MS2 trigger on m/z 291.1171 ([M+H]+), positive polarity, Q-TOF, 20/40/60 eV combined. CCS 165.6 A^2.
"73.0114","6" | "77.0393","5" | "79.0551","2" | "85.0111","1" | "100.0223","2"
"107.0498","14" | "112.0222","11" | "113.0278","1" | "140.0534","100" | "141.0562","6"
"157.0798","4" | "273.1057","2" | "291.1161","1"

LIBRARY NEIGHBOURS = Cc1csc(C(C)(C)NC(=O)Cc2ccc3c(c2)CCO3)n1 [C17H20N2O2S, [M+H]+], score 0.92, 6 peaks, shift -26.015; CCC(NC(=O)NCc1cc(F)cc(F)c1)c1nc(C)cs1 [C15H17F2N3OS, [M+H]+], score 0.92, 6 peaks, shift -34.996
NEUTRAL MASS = 290.1089
FORMULA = C15H18N2O2S
FRAGMENTS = 157.0798 C7H13N2S+, 140.0534 C7H10NS+, 112.0222 C5H6NS+, 107.0498 C7H7O+, 77.0393 C6H5+
DIAGNOSTIC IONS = 77.0393 = phenyl
RDBE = 8
SMILES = CCC(NC(=O)Cc1ccccc1O)c1ncc(C)s1
